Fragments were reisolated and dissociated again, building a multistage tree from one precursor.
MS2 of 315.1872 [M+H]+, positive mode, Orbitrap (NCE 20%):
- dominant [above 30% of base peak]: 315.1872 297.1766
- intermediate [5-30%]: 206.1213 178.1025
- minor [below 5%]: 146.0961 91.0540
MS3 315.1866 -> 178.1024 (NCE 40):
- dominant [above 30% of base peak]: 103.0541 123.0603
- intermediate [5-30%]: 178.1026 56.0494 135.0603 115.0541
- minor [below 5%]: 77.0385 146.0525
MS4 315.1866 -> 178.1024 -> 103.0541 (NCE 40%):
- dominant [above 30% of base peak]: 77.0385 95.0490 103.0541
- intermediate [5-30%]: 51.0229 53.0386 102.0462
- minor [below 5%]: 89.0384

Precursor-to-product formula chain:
C19H24FN2O+ -(C8H11NO)-> C11H13FN+ -(C3H6FN)-> C8H7+
Formula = C19H23FN2O
Smiles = c1cc(F)ccc1C(O)CN1CCN(Cc2ccccc2)CC1
